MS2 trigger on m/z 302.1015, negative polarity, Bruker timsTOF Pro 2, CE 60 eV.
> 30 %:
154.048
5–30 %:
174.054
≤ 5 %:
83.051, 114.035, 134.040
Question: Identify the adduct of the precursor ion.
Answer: [M-H]-
Question: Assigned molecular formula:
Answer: C14H16F3NO3
Question: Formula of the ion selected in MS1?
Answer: C14H15F3NO3-
Question: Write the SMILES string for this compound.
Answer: Cc1ccc(C(F)(F)F)cc1NC(=O)CC(C)(C)C(=O)O
